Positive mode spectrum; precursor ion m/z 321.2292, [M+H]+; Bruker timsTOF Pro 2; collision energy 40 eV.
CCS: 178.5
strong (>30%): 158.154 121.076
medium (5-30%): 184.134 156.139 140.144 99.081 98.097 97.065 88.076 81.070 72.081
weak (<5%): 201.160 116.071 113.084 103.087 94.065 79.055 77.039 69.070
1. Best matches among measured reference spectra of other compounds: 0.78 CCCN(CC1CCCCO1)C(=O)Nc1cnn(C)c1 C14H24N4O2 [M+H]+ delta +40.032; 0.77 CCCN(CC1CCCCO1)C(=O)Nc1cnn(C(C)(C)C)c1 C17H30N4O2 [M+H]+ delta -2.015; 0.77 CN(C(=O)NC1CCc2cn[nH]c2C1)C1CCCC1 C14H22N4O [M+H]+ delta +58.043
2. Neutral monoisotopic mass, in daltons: 320.2212
3. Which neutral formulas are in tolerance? C10H28N10S (0.0 ppm), C17H28N4O2 (+2.2 ppm), C17H36OS2 (+3.6 ppm), C15H27F3N4 (+9.8 ppm); 12 CHNOPSFCl formulas within 10 ppm
4. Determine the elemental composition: C17H28N4O2
5. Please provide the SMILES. CCCN(CC1CCCCO1)C(=O)NC1CCCc2cn[nH]c21
